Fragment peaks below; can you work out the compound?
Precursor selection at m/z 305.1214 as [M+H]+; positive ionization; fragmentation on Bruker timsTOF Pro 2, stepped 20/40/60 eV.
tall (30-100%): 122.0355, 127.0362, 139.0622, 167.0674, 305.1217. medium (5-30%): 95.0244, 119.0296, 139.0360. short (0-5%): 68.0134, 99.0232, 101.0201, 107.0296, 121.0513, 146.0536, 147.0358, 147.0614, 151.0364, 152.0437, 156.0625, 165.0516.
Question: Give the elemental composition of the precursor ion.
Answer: C15H15F2N4O+
Question: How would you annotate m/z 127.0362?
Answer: C7H5F2+
Question: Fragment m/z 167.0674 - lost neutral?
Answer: C5H6N4O
Question: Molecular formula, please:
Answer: C15H14F2N4O
Question: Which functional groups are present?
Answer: amide; benzene ring; pyrimidine; aryl fluoride
Question: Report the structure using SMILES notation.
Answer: Nc1ncncc1C(=O)NC1(c2ccc(F)cc2F)CCC1
